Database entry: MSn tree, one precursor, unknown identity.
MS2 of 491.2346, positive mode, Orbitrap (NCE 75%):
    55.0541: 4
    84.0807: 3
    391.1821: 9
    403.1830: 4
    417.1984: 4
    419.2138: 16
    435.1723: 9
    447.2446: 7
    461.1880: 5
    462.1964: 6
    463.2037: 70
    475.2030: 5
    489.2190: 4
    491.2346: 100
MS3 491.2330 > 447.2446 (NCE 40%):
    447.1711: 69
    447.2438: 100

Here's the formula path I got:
C32H31N2O3+ -(CO2)-> C31H31N2O+
Ion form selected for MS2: [M]+. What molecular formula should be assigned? C32H31N2O3+. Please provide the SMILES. O=C(O)c1ccccc1C1=c2cc3c4c(c2Oc2c1cc1c5c2CCCN5CCC1)CCC[N+]=4CCC3.
